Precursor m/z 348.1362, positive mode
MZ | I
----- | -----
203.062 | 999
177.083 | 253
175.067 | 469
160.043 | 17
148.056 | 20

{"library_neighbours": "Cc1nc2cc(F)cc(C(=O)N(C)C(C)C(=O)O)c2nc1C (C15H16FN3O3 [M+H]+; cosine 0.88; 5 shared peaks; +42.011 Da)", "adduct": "[M+H]+", "neutral_mass": "347.1281", "formula": "C17H18FN3O4", "fragments": "203.062 C11H8FN2O+; 177.083 C10H10FN2+; 175.067 C10H8FN2+", "smiles": "Cc1nc2cc(F)cc(C(=O)N3CCOC(CC(=O)O)C3)c2nc1C", "instrument": "Bruker timsTOF Pro 2", "collision_energy": "40 eV", "ccs": "176.2"}
